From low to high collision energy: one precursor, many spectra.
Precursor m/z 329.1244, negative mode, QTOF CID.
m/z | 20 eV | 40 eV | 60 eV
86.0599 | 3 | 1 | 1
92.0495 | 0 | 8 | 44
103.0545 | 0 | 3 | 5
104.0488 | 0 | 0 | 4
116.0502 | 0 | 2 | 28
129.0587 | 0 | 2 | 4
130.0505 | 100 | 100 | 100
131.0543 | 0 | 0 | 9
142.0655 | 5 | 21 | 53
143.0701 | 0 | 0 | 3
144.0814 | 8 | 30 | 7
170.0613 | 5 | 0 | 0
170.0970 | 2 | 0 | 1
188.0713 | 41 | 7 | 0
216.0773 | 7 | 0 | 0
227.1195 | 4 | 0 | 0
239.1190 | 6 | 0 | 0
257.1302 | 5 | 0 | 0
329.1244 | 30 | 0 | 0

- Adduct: [M-H]-
- Assign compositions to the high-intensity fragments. 130.0505 C5H8NO3-
- From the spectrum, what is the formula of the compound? C16H18N4O4
- SMILES: Cc1c(CC(=O)N2CCOCC2C(=O)O)nnn1-c1ccccc1
- Which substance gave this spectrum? 4-[2-(5-methyl-1-phenyl-1H-1,2,3-triazol-4-yl)acetyl]morpholine-3-carboxylic acid
